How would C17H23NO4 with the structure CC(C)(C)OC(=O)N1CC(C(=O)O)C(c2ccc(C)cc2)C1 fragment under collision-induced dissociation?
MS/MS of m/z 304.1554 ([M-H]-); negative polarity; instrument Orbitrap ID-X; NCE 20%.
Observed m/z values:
304.1545 100 C17H22NO4- | 204.1020 15 | 73.0653 3 C4H9O- |
41.9980 8 CNO-
